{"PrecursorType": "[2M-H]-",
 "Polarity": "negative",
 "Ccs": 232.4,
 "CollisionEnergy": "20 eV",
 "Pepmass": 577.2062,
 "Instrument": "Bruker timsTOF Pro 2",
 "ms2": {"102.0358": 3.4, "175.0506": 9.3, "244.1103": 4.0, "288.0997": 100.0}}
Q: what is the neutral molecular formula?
C14H15N3O4
Write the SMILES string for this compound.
O=C(O)C1COCCN1C(=O)Cn1ncc2ccccc21
